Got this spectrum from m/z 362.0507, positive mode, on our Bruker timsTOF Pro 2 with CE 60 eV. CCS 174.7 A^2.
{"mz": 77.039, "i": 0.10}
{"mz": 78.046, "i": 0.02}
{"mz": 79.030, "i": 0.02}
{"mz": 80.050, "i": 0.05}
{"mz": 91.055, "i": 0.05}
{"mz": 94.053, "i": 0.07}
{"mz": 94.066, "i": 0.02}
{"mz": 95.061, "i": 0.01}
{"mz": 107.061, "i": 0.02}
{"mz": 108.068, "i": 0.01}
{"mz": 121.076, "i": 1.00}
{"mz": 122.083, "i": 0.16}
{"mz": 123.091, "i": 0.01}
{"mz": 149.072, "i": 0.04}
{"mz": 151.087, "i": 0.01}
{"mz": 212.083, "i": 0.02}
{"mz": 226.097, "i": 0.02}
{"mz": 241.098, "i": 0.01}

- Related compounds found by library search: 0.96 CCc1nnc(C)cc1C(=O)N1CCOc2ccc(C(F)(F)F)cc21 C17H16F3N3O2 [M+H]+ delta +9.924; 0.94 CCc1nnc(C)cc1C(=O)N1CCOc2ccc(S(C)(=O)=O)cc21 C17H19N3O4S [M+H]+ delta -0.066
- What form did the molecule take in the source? [M+H]+
- Which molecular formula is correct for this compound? C16H16BrN3O2
- Class-specific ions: 77.039 = phenyl
- Equivalents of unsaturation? 10
- functional_groups: amide; benzene ring; aryl bromide
- Translate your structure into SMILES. CCc1nnc(C)cc1C(=O)N1CCOc2c(Br)cccc21
- Name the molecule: 8-bromo-4-(3-ethyl-6-methylpyridazine-4-carbonyl)-3,4-dihydro-2H-1,4-benzoxazine
